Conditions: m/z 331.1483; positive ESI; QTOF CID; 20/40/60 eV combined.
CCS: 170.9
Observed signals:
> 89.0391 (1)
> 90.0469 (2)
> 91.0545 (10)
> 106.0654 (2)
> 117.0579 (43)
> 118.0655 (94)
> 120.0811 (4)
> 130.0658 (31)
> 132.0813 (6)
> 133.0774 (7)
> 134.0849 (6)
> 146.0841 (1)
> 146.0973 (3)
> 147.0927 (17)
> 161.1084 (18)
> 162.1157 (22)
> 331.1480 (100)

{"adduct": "[M+H]+", "formula": "C18H22N2O2S", "groups": "tertiary amine; aniline nitrogen; sulfonamide; benzene ring", "smiles": "CCc1ccccc1S(=O)(=O)N1CCN(C)Cc2ccccc21"}
